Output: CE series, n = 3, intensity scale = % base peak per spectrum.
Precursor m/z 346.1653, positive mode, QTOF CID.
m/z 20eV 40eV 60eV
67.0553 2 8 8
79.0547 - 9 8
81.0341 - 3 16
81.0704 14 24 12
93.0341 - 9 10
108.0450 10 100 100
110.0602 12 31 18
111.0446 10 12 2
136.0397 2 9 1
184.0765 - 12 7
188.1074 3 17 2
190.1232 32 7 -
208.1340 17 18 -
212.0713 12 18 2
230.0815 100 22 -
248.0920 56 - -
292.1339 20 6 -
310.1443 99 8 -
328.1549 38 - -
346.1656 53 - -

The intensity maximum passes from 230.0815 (C13H12NO3+) at low energy to 108.0450 (C6H6NO+) at high energy.
- What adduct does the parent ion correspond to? [M+H]+
- Formula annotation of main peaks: 328.1549 C19H22NO4+; 310.1443 C19H20NO3+; 292.1339 C19H18NO2+; 248.0920 C13H14NO4+; 230.0815 C13H12NO3+; 212.0713 C13H10NO2+; 208.1340 C12H18NO2+; 190.1232 C12H16NO+
- Formula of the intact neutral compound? C19H23NO5
- SMILES: O=C(O)C1(C(=O)Nc2ccc(OC3CCCCC3O)cc2)CC=CC1
- Compound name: 1-[(4-{[(1R,2R)-2-hydroxycyclohexyl]oxy}phenyl)carbamoyl]cyclopent-3-ene-1-carboxylic acid
